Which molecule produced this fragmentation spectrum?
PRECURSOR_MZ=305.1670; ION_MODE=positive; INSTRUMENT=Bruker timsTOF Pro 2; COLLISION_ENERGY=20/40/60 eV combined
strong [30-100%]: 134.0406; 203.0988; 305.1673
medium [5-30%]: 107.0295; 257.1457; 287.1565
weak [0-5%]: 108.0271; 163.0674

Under [M+H]+, neutral M equals 305.1670 - 1.0073 = 304.1597 Da.
Exam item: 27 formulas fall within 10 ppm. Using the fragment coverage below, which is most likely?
C18H25O2P +1.7 ppm, 33%
C8H23F2N6O2P +3.0 ppm, 39%
C17H21FN2O2 +3.3 ppm, 99%
C7H19F3N8O2 +4.7 ppm, 36%
Going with C17H21FN2O2 here - most fragments fit it, +3.3 ppm off, RDBE 8.
What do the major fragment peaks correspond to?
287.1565 C17H20FN2O+, loss of water (H2O)
257.1457 C16H18FN2+, loss of CH4O2
203.0988 C12H12FN2+, loss of C5H10O2
163.0674 C9H8FN2+, loss of C8H14O2
134.0406 C8H5FN+, loss of C9H17NO2
107.0295 C7H4F+, loss of C10H18N2O2
Cleaved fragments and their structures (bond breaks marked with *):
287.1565 *C1CCOCC1C1CCCN1Cc1ccc(F)cc1C#N
203.0988 *C1CCCN1Cc1ccc(F)cc1C#N
163.0674 *CN(*)Cc1ccc(F)cc1C#N
134.0406 *Cc1ccc(F)cc1C#N
The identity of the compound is N#Cc1cc(F)ccc1CN1CCCC1C1COCCC1O, formula C17H21FN2O2.
